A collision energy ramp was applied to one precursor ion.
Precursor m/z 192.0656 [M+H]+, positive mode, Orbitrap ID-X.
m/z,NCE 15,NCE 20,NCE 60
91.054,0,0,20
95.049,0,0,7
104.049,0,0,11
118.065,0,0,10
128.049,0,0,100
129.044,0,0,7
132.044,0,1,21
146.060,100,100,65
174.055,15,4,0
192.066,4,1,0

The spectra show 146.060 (C9H8NO+) as the strongest signal at low energy, with 128.049 (C9H6N+) taking its place at high energy.
1. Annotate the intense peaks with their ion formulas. 174.055 C10H8NO2+, 146.060 C9H8NO+, 132.044 C8H6NO+, 128.049 C9H6N+, 104.049 C7H6N+, 91.054 C7H7+
2. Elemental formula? C10H9NO3
3. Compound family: Organoheterocyclic compounds > Indoles and derivatives
4. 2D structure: O=C(O)CC1C(=O)Nc2ccccc21
5. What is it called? Oxindole-3-acetic acid
